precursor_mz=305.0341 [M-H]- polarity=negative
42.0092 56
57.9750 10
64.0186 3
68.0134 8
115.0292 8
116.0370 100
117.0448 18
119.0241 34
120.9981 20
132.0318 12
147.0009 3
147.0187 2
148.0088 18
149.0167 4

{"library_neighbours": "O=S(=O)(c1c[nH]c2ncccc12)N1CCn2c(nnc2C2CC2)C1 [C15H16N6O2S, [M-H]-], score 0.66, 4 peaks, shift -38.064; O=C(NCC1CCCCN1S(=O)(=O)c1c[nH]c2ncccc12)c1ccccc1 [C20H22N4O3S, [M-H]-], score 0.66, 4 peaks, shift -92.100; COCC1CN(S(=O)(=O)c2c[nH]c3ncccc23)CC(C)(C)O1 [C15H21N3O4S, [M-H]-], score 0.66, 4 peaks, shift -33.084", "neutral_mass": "306.0423", "formula": "C12H10N4O4S", "precursor_ion": "C12H9N4O4S-", "class": "Azoles / Tetrazoles", "groups": "carboxylic acid; lactone; thioether; benzene ring", "smiles": "OC(=O)c1ccc(-n2nnnc2SC2CCOC2=O)cc1", "instrument": "Orbitrap ID-X", "collision_energy": "60% (normalized)"}
